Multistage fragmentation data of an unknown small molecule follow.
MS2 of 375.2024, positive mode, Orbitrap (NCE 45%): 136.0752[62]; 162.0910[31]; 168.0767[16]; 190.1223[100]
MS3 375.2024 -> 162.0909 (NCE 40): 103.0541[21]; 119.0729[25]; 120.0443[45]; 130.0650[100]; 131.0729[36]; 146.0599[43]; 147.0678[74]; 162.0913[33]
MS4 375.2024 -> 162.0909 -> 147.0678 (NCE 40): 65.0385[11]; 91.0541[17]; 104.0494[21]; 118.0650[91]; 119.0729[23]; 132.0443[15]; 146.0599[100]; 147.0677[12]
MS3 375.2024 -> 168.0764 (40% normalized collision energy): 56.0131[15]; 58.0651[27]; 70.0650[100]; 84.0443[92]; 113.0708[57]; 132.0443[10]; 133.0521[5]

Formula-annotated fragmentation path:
C19H27N4O4+ -(C9H15N3O3)-> C10H12NO+ -(CH3)-> C9H9NO+
C19H27N4O4+ -(C12H17NO2)-> C7H10N3O2+
adduct: [M+H]+
formula: C19H26N4O4
smiles: COc1ccccc1N1CCC(NC(=O)CN2C(=O)NC(C)(C)C2=O)CC1
